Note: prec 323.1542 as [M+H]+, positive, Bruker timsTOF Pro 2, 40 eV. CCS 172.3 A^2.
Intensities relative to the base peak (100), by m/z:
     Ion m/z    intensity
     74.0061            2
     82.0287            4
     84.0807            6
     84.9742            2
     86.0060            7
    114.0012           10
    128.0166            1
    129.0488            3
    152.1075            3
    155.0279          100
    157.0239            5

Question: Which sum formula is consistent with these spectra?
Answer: C15H22N4O2S
Question: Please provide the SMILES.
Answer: CNc1snc(C)c1C(=O)NC1CCN(C(=O)C2CC2)CC1
